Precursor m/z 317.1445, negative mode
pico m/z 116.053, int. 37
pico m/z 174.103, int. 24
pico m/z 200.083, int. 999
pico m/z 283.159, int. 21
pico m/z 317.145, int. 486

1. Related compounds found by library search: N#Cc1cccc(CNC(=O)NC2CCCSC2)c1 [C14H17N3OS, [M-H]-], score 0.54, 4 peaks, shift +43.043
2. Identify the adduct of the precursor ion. [M-H]-
3. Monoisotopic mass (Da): 318.1514
4. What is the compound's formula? C16H22N4OS
5. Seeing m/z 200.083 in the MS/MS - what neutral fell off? C5H11NS
6. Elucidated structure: CN(C(=O)NCCCc1nc2ccccc2[nH]1)C1CCSC1
7. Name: 1-[3-(1H-1,3-benzodiazol-2-yl)propyl]-3-methyl-3-(thiolan-3-yl)urea
8. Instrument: Bruker timsTOF Pro 2
9. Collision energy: 20 eV
10. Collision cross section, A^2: 176.7
